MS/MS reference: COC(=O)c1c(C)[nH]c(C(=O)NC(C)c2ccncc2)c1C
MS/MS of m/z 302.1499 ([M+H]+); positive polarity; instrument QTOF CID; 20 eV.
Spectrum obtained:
{"mzs": [80.0495, 123.0922, 148.0396, 149.0716, 154.0870, 180.0660, 270.1241, 302.1506],
 "intensities": [28, 729, 24, 527, 25, 96, 93, 999],
 "assignment": ["C5H6N+", "C7H11N2+", "C8H6NO2+", "C8H9N2O+", "C8H12NO2+", "C9H10NO3+", "C15H16N3O2+", "C16H20N3O3+"]}
Ion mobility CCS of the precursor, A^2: 181.6
